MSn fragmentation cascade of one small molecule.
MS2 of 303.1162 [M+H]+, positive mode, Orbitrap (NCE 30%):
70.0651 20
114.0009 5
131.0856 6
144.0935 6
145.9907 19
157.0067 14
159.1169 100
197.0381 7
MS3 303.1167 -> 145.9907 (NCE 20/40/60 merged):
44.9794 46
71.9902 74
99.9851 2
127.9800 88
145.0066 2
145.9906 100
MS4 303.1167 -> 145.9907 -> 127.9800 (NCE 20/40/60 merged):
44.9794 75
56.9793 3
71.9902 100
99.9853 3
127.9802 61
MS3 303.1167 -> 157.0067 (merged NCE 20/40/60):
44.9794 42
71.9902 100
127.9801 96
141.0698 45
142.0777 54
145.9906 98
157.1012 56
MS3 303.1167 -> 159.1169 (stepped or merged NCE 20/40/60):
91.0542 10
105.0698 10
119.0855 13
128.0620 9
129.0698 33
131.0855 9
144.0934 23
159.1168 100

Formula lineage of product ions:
C16H19N2O2S+ -(C11H14)-> C5H5N2O2S+
C16H19N2O2S+ -(C4H4N2O2S)-> C12H15+
Q: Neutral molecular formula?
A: C16H18N2O2S
Q: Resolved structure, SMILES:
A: c1(C2CCCN2C(=O)c2csc(=O)[nH]2)cccc(C)c1C
Q: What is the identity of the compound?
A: 4-[2-(2,3-dimethylphenyl)pyrrolidine-1-carbonyl]-2,3-dihydro-1,3-thiazol-2-one
